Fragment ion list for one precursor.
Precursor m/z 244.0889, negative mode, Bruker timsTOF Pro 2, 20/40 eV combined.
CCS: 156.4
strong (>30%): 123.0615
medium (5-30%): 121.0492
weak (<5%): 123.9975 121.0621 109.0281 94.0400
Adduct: [M-H]-
Formula: C13H12FN3O
Smiles: CC(C(=O)Nc1cnccn1)c1cccc(F)c1
Name: 2-(3-fluorophenyl)-N-(pyrazin-2-yl)propanamide
